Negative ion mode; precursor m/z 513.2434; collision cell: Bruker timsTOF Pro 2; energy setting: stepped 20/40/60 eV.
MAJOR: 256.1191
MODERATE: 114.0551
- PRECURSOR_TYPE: [2M-H]-
- exact_mass_neutral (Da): 257.1263
- Provide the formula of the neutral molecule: C12H19NO5
- Formula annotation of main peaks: 256.1191 C12H18NO5-, 114.0551 C5H8NO2-
- Structural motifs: carboxylic acid; amide; pyrrolidine
- Best-matching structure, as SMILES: O=C(O)C1CCCN1C(=O)COCC1CCCO1
